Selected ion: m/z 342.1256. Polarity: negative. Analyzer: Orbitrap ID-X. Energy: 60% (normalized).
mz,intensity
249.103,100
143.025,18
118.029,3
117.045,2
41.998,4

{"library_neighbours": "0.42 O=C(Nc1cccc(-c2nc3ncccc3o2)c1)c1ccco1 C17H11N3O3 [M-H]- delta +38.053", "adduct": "[M-H]-", "neutral_mass": "343.1321", "formula": "C21H17N3O2", "precursor_ion": "C21H16N3O2-", "fragments": "118.029 C7H4NO-, 41.998 CNO-", "rdbe": "15", "smiles": "c1cc(-c2nc3ncccc3o2)ccc1NC(=O)c1cc(C)cc(C)c1", "name": "3,5-dimethyl-N-[4-([1,3]oxazolo[4,5-b]pyridin-2-yl)phenyl]benzamide"}
